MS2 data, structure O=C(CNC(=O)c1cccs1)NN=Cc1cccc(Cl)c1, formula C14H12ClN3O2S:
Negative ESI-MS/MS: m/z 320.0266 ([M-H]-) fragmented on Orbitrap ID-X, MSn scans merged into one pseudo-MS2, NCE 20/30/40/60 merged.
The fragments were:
41.998[54.9%] <CNO->
68.980[7.8%]
82.996[32.1%] <C4H3S->
90.035[7.0%]
94.996[33.4%] <C5H3S->
99.020[100.0%] <C3H3N2O2->
117.046[21.0%] <C7H5N2->
122.007[38.7%] <C6H4NS->
153.022[11.9%] <C7H6ClN2->
165.997[48.3%] <C7H4NO2S->
183.023[12.0%] <C7H7N2O2S->
320.026[7.0%] <C14H11ClN3O2S->
